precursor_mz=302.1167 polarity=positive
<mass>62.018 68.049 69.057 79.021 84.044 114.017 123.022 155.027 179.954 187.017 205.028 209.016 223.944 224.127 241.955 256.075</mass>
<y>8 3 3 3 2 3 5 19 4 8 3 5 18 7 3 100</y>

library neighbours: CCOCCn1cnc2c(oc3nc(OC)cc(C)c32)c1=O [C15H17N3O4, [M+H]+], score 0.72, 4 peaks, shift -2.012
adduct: [M+H]+
candidate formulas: C12H19N3O4S (-0.7 ppm), C10H13F2N7O2 (-1.5 ppm), C12H16F5NO2 (-2.3 ppm), C9H17F2N3O6 (+2.9 ppm); 18 CHNOPSFCl formulas within 5 ppm
formula: C12H19N3O4S
smiles: CCOC(=O)c1c(S(=O)(=O)N2CCCC2)nn(C)c1C
instrument: Orbitrap ID-X
collision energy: NCE 20
